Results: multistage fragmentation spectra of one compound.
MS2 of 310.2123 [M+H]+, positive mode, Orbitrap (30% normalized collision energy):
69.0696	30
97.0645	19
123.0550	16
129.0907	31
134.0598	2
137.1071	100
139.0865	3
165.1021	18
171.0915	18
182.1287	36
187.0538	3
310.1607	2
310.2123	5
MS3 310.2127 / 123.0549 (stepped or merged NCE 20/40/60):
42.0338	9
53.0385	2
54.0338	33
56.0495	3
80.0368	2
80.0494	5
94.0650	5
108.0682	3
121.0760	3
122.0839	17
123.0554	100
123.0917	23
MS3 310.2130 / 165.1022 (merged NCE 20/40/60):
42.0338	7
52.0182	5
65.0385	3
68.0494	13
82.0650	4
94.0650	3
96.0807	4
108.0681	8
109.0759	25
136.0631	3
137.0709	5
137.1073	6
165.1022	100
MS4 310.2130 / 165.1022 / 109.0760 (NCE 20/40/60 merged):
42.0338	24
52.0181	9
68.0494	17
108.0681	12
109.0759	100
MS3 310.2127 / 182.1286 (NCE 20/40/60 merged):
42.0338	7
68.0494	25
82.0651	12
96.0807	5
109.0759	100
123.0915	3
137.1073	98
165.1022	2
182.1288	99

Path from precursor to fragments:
C16H28N3O3+, minus C7H15NO2 gives C9H13N2O+, minus C3H4O gives C6H9N2+
C16H28N3O3+, minus C7H12O2 gives C9H16N3O+
FORMULA	C16H27N3O3
SMILES	CCn1nc(C)c(CC(=O)NC(C)(C)CCC(=O)OC)c1C
